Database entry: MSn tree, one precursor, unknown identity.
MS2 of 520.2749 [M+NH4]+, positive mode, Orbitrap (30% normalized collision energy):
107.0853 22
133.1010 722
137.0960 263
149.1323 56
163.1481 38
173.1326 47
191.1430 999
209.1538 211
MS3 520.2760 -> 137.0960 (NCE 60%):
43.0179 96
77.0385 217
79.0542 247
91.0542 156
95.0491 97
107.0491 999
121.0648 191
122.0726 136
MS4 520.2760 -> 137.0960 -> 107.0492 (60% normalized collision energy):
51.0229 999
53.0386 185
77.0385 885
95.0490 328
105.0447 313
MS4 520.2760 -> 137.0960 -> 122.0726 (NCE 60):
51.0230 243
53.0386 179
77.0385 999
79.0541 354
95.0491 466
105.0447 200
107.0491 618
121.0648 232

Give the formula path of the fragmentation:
C24H42NO11+ -(C15H29NO10)-> C9H13O+ -(C2H6)-> C7H7O+
C24H42NO11+ -(C15H29NO10)-> C9H13O+ -(CH3)-> C8H10O+
Which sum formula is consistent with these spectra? C24H38O11
What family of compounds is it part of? Fatty acyl glycosides
Give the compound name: Salvionoside B
Suggested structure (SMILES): C(=CC1C(C)=CC(=O)CC1(C)C)C(C)OC1OC(CO)C(O)C(O)C1OC1OCC(O)(CO)C1O
